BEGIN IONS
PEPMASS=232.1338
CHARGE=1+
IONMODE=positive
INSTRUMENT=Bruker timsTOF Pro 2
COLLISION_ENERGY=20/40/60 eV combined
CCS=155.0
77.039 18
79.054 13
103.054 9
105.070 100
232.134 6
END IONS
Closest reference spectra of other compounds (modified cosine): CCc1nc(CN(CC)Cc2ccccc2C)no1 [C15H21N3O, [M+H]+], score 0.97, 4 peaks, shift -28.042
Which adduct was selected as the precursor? [M+H-H2O]+
Neutral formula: C14H19NO3
Annotate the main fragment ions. 105.070 C8H9+; 103.054 C8H7+; 79.054 C6H7+; 77.039 C6H5+
List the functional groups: carboxylic acid, amide, benzene ring
Best-matching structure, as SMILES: CCCC(NC(=O)Cc1cccc(C)c1)C(=O)O
